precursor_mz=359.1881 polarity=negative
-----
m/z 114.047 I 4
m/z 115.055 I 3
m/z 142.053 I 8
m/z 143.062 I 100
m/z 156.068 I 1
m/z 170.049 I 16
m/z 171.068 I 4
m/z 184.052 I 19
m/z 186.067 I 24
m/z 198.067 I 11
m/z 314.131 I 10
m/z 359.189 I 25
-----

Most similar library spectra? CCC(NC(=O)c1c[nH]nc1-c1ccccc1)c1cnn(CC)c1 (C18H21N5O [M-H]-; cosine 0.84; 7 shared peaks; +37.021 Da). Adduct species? [M-H]-. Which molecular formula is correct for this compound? C22H24N4O. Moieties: amide, tertiary amine, benzene ring, pyrazole. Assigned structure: c1(-c2n[nH]cc2C(=O)NCC2(N(C)C)Cc3ccccc3C2)ccccc1. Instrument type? Bruker timsTOF Pro 2. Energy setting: 40 eV. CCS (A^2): 192.6.
